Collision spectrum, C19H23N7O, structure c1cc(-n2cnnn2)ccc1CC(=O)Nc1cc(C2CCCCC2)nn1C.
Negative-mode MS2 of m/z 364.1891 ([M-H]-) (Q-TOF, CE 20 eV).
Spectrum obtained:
       M/Z  INTENSITY assignment
--------------------------------
  104.0507         17     C7H6N-
  131.0613         28    C8H7N2-
  159.0675         75    C8H7N4-
  336.1838         33
  364.1894        100 C19H22N7O-
